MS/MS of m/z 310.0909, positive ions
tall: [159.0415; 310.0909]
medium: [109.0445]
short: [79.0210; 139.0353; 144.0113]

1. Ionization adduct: [M+H]+
2. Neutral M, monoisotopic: 309.0837
3. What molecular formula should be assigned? C13H10F3N5O
4. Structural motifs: benzene ring; pyrimidine; trifluoromethyl
5. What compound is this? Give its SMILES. Cn1nnc2c(=O)n(Cc3ccc(C(F)(F)F)cc3)cnc21
6. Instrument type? Orbitrap ID-X
7. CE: merged NCE 20/45/60
